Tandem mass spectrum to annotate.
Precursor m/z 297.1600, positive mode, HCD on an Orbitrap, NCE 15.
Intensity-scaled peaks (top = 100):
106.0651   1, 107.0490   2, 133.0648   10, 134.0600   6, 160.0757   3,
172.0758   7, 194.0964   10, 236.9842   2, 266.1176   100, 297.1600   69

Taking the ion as [M+H]+, the neutral mass is 297.1600 - 1.0073 = 296.1527 Da.
12 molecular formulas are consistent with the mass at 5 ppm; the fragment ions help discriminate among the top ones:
C10H22ClFN6O -0.1 ppm, 77%
C9H22FN6O2P +0.5 ppm, 86%
C18H20N2O2 +0.8 ppm, 99%
C8H18F2N8O2 +2.2 ppm, 93%
C15H21FN2O3 -3.0 ppm, 15%
Best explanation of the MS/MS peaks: C18H20N2O2 (+0.8 ppm, RDBE 10).
The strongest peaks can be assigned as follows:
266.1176 C17H16NO2+, loss of methylamine (CH5N)
194.0964 C14H12N+, loss of C4H9NO2
172.0758 C11H10NO+, loss of C7H11NO
134.0600 C8H8NO+, loss of C10H13NO
133.0648 C9H9O+, loss of C9H12N2O
Pieces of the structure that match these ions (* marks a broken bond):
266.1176 *Cc1cccc(NC(=O)C2COc3ccccc3C2)c1
134.0600 *Cc1cccc(NC(*)=O)c1
133.0648 *C1COc2ccccc2C1
Identified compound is N-{3-[(methylamino)methyl]phenyl}-3,4-dihydro-2H-1-benzopyran-3-carboxamide; C18H20N2O2; CNCc1cccc(NC(=O)C2COc3ccccc3C2)c1
